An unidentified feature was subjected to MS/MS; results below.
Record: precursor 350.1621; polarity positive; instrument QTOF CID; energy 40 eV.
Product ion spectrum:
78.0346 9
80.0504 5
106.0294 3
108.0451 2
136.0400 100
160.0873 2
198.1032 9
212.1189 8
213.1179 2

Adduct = [M+H]+
Neutral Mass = 349.1539
Precursor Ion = C19H20N5O2+
Fragments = 198.1032 C12H12N3+; 136.0400 C7H6NO2+; 78.0346 C5H4N+
Formula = C19H19N5O2
Rdbe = 13
Groups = amide, methoxy, benzene ring, pyridine, pyrrolidine
Smiles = COc1ncccc1C(=O)N1CCCC1c1nc(-c2ccccc2)n[nH]1
